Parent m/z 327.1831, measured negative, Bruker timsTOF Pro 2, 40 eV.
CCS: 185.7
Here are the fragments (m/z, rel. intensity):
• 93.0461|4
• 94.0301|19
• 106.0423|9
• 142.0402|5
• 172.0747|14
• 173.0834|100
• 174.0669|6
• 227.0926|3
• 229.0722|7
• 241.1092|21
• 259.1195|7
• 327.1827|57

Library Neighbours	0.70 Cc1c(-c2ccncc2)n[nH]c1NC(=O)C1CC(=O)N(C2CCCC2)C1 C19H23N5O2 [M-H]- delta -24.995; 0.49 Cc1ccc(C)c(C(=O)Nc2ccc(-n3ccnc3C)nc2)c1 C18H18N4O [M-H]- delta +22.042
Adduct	[M-H]-
Formula	C18H24N4O2
Precursor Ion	C18H23N4O2-
Fragments	241.1092 C13H13N4O-; 229.0722 C11H9N4O2-; 173.0834 C9H9N4-; 106.0423 C5H4N3-; 94.0301 C5H4NO-
Smiles	n1ccc(-n2nc(C)cc2NC(=O)C(CC)OC2CCCC2)cc1
